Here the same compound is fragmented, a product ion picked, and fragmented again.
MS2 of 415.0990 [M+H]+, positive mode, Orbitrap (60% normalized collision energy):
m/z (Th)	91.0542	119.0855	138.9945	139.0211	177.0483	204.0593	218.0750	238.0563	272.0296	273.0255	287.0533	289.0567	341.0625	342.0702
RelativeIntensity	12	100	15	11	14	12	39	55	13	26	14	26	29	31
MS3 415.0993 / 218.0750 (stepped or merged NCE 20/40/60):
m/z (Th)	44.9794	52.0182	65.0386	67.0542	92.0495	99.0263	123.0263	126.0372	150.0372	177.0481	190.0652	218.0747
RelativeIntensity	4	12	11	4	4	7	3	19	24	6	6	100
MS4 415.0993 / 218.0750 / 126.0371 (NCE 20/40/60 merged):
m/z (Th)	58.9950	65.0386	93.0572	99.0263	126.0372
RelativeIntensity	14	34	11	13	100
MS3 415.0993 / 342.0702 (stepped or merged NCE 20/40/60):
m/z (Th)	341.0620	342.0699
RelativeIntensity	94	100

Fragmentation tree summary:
C20H20ClN4O2S+, minus C9H8ClNO2 gives C11H12N3S+
Question: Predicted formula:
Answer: C20H19ClN4O2S
Question: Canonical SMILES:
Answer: COC(=O)CC1N=C(c2ccc(Cl)cc2)c2c(sc(C)c2C)-n2c(C)nnc21
